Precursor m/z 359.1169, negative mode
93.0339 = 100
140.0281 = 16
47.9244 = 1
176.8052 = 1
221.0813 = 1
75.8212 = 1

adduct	[M-H]-
neutral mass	360.1241
formula	C19H21ClN2O3
fragments	140.0281 C7H7ClN-, 93.0339 C6H5O-
groups	carboxylic acid, tertiary amine, aniline nitrogen, benzene ring, piperazine, aryl chloride
smiles	O=C(O)c1ccccc1OCCN1CCN(c2ccc(Cl)cc2)CC1
name	2-{2-[4-(4-chlorophenyl)piperazin-1-yl]ethoxy}benzoic acid
instrument	Bruker timsTOF Pro 2
collision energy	60 eV
ccs	200.7
